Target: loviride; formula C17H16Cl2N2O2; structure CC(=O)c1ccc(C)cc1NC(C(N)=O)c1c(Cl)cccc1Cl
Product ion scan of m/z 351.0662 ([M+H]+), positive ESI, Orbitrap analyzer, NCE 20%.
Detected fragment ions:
173.9874 : 8,
264.0348 : 15,
288.0360 : 3,
306.0458 : 100,
309.0564 : 5,
351.0668 : 3
